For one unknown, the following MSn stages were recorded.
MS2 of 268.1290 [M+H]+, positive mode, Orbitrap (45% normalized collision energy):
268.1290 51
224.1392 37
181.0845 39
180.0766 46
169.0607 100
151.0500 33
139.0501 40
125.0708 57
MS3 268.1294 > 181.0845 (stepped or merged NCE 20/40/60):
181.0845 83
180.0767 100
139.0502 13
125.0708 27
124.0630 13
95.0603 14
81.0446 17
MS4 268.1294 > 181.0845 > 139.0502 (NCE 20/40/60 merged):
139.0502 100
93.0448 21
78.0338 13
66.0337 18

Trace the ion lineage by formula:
C12H18N3O4+ -(C4H7O2)-> C8H11N3O2+ -(C2H4N)-> C6H7N2O2+
formula	C12H17N3O4
smiles	CCCN(CC(=O)O)C(=O)c1cnc2n1CCOC2
